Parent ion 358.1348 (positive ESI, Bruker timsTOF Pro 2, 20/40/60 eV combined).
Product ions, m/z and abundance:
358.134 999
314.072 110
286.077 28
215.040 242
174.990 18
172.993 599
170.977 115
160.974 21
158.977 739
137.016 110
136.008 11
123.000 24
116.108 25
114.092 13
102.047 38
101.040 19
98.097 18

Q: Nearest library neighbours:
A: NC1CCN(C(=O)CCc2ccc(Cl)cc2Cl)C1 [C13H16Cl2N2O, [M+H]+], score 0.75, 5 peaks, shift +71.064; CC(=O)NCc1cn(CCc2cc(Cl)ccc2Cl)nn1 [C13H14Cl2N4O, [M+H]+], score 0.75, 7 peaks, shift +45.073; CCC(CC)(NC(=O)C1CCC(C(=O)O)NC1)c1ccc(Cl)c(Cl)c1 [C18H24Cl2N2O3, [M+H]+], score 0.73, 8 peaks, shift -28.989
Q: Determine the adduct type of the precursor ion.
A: [M+H]+
Q: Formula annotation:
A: C18H25Cl2NO2
Q: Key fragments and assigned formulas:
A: 314.072 C15H18Cl2NO2+, 215.040 C11H13Cl2+
Q: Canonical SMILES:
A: CCC(CC)(C(=O)N1CC(C)C(CO)C1)c1ccc(Cl)c(Cl)c1
Q: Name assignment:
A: 2-(3,4-dichlorophenyl)-2-ethyl-1-[(3S,4S)-3-(hydroxymethyl)-4-methylpyrrolidin-1-yl]butan-1-one
